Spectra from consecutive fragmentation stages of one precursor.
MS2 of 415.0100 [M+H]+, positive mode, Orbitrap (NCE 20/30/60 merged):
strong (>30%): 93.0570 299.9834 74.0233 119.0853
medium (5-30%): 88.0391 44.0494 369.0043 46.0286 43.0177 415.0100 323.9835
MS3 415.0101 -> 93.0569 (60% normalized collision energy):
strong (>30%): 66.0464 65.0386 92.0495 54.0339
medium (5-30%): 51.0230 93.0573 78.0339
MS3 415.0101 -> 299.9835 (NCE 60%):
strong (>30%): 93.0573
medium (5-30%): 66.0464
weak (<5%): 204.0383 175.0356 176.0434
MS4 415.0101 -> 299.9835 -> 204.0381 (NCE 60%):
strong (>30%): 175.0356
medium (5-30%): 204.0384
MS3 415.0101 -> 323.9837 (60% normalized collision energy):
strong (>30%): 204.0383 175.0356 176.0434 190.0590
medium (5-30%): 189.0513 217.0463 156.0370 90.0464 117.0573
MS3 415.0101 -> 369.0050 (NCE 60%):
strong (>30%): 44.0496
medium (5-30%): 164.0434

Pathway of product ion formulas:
C16H14BrF2N2O4+ -(C10H7BrF2NO4)-> C6H7N+
C16H14BrF2N2O4+ -(C4H5NO3)-> C12H9BrF2NO+ -(BrH3N)-> C12H6F2O+
C16H14BrF2N2O4+ -(C2H5NO3)-> C14H9BrF2NO+
C16H14BrF2N2O4+ -(CH2O2)-> C15H12BrF2N2O2+
FORMULA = C16H13BrF2N2O4
SMILES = Fc1cc(Oc2ccc(NC(=O)CC(N)C(=O)O)cc2)c(Br)cc1F
